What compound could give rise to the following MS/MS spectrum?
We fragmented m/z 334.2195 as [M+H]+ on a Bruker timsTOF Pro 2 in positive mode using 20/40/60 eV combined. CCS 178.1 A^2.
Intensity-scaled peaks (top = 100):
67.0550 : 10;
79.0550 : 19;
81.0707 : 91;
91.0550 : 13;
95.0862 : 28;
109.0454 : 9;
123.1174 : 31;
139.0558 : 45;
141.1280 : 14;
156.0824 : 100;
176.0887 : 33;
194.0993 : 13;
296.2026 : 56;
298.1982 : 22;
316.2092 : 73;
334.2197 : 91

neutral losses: H2O (water) to 316.2092; H4O2 (two waters) to 298.1982
formula: C17H29F2NO3
rdbe: 3
groups: amide, alcohol
smiles: O=C(NC(CCO)C1CCCCC1)C(F)(F)C1(O)CCCCC1
